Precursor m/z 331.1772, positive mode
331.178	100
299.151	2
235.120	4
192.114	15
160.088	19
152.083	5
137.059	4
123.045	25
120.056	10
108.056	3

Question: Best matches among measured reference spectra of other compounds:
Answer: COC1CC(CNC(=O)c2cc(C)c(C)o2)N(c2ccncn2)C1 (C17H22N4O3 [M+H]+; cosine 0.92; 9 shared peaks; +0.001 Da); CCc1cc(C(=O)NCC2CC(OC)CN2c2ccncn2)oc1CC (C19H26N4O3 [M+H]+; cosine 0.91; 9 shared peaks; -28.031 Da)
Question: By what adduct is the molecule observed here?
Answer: [M+H]+
Question: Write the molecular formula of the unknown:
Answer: C17H22N4O3
Question: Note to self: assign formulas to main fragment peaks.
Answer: 192.114 C10H14N3O+; 160.088 C9H10N3+; 152.083 C7H10N3O+; 123.045 C7H7O2+; 120.056 C6H6N3+
Question: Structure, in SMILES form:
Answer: CCc1ccoc1C(=O)NCC1CC(OC)CN1c1ccncn1
Question: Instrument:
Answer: Bruker timsTOF Pro 2
Question: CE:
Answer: stepped 20/40/60 eV
Question: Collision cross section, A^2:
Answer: 181.1
